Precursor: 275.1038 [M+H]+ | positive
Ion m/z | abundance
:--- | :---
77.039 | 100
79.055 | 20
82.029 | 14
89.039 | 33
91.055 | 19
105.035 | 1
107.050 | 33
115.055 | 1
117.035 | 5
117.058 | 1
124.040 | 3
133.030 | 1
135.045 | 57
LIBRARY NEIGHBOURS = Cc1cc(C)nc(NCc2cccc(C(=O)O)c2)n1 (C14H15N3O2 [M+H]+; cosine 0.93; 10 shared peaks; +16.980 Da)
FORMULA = C14H14N2O4
GROUPS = carboxylic acid, amide, benzene ring
SMILES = c1(C(=O)O)cccc(CNC(=O)c2c(C)noc2C)c1
INSTRUMENT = Bruker timsTOF Pro 2
COLLISION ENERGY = 60 eV
CCS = 165.1
